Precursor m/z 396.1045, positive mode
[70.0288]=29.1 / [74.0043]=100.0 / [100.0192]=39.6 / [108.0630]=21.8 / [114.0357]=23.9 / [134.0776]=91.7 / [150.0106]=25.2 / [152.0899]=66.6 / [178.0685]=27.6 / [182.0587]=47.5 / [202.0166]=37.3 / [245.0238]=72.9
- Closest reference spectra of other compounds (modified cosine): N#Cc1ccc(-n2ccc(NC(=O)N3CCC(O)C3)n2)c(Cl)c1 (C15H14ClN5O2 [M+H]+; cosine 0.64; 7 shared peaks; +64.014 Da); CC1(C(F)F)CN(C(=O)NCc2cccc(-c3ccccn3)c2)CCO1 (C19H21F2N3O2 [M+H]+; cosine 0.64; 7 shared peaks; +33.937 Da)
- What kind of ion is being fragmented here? [M+H]+
- Formulas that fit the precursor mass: C17H16ClF2N5O2 (+2.9 ppm), C14H14FN7O6 (-4.4 ppm), C14H20Cl2F5N3 (+4.5 ppm), C11H23FNO11P (-5.2 ppm); 166 CHNOPSFCl formulas within 10 ppm
- Molecular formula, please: C17H16ClF2N5O2
- Note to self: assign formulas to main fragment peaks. 202.0166 C10H5ClN3+, 178.0685 C7H10F2NO2+, 152.0899 C6H12F2NO+, 134.0776 C6H10F2N+, 108.0630 C4H8F2N+, 100.0192 C4H3FNO+, 70.0288 C3H4NO+
- Inferred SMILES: CC1(C(F)F)CN(C(=O)Nc2ccn(-c3ccc(Cl)cc3C#N)n2)CCO1
- Compound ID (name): N-[1-(4-chloro-2-cyanophenyl)-1H-pyrazol-3-yl]-2-(difluoromethyl)-2-methylmorpholine-4-carboxamide
- Instrument: Bruker timsTOF Pro 2
- Energy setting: 60 eV
- CCS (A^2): 189.6
